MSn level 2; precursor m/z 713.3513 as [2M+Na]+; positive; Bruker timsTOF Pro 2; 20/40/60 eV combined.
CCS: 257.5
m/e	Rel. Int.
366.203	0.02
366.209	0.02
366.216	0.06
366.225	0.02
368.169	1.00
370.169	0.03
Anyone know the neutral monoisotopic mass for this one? 345.1801
What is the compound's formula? C17H23N5O3
Which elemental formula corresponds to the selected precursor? C34H46N10NaO6+
Interpreted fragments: 368.169 C17H23N5NaO3+
